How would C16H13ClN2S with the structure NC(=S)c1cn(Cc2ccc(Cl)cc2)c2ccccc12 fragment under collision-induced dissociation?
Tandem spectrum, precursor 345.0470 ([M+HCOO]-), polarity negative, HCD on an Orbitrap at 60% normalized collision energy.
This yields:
- +++ (30-100%): 141.0451
- ++ (5-30%): 44.9977, 57.9751 [CNS-]
- + (0-5%): 174.0249, 265.0527
